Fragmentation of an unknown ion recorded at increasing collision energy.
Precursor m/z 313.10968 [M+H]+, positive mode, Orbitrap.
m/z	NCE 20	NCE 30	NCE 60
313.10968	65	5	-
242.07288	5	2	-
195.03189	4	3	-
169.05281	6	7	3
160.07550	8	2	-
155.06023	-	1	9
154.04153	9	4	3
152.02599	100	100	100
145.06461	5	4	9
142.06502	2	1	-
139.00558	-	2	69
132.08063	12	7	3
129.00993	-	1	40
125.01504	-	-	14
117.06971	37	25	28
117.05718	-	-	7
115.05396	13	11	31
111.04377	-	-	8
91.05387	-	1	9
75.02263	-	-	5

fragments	152.02599 C8H7ClN+; 132.08063 C9H10N+; 125.01504 C7H6Cl+; 117.06971 C9H9+; 115.05396 C9H7+
formula	C18H17ClN2O
smiles	CC(=NNC(=O)C1CC1c1ccccc1)c1ccccc1Cl
